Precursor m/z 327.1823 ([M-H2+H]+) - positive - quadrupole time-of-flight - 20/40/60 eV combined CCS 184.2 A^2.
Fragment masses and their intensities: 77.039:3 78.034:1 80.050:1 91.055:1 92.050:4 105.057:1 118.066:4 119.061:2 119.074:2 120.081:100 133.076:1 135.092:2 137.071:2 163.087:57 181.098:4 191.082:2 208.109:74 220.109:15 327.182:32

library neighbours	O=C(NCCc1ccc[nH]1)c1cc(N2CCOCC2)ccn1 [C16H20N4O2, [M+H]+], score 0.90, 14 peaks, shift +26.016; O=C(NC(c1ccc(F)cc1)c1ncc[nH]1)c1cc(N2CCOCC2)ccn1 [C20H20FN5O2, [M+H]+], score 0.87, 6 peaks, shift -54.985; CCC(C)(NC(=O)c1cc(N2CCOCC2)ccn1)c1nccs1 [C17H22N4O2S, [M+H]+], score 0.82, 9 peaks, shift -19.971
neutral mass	328.1899
formula	C18H24N4O2
fragments	220.109 C11H14N3O2+; 208.109 C10H14N3O2+; 181.098 C9H13N2O2+; 163.087 C9H11N2O+; 120.081 C8H10N+; 118.066 C8H8N+; 92.050 C6H6N+
rdbe	9
smiles	Cc1nn(C)c(C)c1C1OCCC1C(=O)N(C)Cc1ccncc1
